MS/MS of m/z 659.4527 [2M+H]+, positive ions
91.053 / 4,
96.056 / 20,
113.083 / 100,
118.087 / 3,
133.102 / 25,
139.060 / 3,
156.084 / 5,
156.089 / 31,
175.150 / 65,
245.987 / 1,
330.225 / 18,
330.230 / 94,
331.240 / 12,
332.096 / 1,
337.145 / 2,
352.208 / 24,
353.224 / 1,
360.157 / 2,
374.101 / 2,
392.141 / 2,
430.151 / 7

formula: C18H27N5O
fragments: 330.230 C18H28N5O+; 175.150 C13H19+; 156.089 C5H10N5O+; 139.060 C5H7N4O+; 133.102 C10H13+; 113.083 C4H9N4+; 96.056 C4H6N3+; 91.053 C7H7+
rdbe: 8
smiles: CC(C)c1ccc(C(NC(=O)NCc2ncn(C)n2)C(C)C)cc1
instrument: Bruker timsTOF Pro 2
collision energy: stepped 20/40/60 eV
ccs: 259.9
